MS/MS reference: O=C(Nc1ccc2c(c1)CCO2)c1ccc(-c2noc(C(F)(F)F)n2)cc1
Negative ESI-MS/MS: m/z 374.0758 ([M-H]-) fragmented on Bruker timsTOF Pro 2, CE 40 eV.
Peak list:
116.0377   10 "C7H4N2-"; 136.9964   100 "C3F3N2O-"; 160.0403   3 "C9H6NO2-"; 213.0269   2; 276.0774   11 "C16H10N3O2-"
CCS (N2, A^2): 202.7
